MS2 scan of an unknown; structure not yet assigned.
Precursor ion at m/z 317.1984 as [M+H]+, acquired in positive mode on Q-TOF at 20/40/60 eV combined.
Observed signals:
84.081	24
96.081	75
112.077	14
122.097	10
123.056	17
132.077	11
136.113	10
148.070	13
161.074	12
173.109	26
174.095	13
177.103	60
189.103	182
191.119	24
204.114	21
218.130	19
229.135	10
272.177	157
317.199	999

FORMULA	C17H24N4O2
SMILES	NC(=O)c1cc(N2CCC(CN3CCCCC3=O)CC2)ccn1
